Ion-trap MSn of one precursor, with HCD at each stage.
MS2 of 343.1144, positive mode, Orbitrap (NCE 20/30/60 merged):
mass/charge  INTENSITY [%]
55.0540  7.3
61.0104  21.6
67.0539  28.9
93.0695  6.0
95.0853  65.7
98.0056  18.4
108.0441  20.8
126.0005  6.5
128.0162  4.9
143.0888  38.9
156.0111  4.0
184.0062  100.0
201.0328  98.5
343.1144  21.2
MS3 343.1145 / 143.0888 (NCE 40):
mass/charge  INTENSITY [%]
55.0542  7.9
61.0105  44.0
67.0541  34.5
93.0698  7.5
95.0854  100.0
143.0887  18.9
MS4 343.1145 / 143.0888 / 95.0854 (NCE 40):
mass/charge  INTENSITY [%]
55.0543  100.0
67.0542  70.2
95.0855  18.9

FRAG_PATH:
C15H23N2O3S2+, minus C7H8N2O3S gives C8H15S+, minus CH4S gives C7H11+
What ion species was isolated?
[M+H]+
From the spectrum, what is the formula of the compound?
C15H22N2O3S2
Connectivity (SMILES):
CSCC1CCC(NC(=O)c2ncccc2S(C)(=O)=O)CC1
